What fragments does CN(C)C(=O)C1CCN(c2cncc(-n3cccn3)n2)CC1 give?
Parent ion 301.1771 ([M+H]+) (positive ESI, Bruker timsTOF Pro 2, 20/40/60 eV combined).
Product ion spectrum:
abundant	301.1778 [C15H21N6O+], 256.1202 [C13H14N5O+], 174.0783 [C8H8N5+], 228.1251 [C12H14N5+]
less abundant	160.0872 [C9H10N3+], 200.0943 [C10H10N5+], 93.0468
low abundance	133.0752 [C8H9N2+], 147.0675 [C7H7N4+], 145.0544, 120.0578 [C6H6N3+], 119.0584
Ion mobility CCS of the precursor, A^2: 172.6
